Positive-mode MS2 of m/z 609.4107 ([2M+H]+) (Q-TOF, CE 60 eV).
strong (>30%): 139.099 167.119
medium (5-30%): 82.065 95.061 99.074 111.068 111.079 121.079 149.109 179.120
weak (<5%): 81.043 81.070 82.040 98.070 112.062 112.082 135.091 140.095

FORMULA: C15H24N6O
PRECURSOR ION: C30H49N12O2+
GROUPS: secondary amine, pyrazole
SMILES: CCn1nncc1CNCC1CCCOC1c1cnn(C)c1
